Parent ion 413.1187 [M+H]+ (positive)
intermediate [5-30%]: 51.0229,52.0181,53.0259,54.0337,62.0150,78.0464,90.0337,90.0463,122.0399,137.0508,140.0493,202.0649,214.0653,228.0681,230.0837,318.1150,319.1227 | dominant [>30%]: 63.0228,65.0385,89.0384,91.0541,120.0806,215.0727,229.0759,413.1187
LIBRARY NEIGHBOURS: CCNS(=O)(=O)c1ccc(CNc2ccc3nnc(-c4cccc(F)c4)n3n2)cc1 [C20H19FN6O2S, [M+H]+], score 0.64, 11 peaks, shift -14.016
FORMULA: C19H17FN6O2S
FRAGMENTS: 319.1227 C18H14FN5+; 318.1150 C18H13FN5+; 230.0837 C11H9FN5+; 228.0681 C11H7FN5+; 215.0727 C11H8FN4+; 91.0541 C7H7+; 89.0384 C7H5+
SMILES: CNS(=O)(=O)c1ccc(CNc2ccc3nnc(-c4ccccc4F)n3n2)cc1
INSTRUMENT: Orbitrap ID-X, MSn scans merged into one pseudo-MS2
COLLISION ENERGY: stepped or merged NCE 20/40/45/60
